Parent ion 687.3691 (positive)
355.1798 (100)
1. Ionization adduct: [2M+Na]+
2. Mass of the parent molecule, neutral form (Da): 332.1900
3. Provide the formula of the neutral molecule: C19H25FN2O2
4. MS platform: Bruker timsTOF Pro 2
5. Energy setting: 40 eV
6. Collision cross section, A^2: 271.8
